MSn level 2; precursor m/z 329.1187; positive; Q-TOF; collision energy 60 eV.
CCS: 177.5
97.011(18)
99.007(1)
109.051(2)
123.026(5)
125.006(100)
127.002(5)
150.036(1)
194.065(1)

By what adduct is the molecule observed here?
[M+H]+
MONOISOTOPIC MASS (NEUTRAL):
328.1106
Which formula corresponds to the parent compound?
C15H16N6OS
Interpret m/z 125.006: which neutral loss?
C9H12N6
Functional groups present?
amide; piperazine; thiophene
Annotated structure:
c1(N2CCN(C(=O)c3sccc3C)CC2)cncc2ncnn12
